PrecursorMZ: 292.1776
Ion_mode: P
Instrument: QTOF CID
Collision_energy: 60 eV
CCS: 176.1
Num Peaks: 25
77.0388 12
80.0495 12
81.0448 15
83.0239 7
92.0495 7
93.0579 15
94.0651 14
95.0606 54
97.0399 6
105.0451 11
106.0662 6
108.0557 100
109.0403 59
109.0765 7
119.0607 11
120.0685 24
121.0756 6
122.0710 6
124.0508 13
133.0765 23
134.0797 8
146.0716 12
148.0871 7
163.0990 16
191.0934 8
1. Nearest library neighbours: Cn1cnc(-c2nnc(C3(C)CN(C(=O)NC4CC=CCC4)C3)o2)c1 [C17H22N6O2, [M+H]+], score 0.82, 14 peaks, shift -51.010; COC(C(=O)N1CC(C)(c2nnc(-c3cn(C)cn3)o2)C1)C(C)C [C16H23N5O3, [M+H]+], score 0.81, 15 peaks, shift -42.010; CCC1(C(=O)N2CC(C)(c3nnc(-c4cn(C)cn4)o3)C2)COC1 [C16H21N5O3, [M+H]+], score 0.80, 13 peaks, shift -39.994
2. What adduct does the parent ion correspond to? [M+H]+
3. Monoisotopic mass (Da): 291.1695
4. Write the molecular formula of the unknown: C14H21N5O2
5. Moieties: alcohol; tertiary amine; imidazole
6. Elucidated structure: CCC(O)CN1CC(C)(c2nnc(-c3cn(C)cn3)o2)C1
